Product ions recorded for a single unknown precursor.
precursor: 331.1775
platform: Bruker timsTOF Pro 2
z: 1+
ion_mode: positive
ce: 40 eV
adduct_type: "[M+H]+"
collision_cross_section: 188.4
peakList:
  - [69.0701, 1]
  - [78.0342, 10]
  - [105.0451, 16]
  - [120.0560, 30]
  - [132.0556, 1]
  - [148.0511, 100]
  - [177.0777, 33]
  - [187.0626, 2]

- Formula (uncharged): C17H22N4O3
- Candidate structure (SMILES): CCC(OC1CCCC1)C(=O)NCc1nc(-c2ccccn2)no1
